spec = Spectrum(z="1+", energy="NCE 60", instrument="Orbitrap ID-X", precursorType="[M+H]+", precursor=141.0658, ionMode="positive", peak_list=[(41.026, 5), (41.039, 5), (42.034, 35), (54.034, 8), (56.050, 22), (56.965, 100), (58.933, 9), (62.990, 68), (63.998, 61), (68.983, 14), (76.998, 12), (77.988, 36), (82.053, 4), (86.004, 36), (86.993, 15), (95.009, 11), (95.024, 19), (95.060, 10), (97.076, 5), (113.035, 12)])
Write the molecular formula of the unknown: C6H8N2O2.
